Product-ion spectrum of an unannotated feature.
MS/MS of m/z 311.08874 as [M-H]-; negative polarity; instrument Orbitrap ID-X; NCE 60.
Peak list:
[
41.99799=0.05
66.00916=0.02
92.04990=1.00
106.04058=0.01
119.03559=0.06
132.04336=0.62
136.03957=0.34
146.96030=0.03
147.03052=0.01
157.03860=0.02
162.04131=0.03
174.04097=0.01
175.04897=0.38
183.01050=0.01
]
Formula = C14H12N6O3
Smiles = Nc1nc(=O)c2nc(CNc3ccc(C(=O)O)cc3)cnc2[nH]1
Name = 4-[(2-amino-4-hydroxypteridin-6-yl)methylamino]benzoic acid
